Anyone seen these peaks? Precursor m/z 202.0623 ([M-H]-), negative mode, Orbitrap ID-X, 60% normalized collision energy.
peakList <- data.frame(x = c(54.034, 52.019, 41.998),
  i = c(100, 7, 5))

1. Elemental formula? C10H9N3O2
2. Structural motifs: carboxylic acid, pyridine, pyrazole
3. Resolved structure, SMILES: OC(=O)c1cc(-c2ccncc2)nn1C
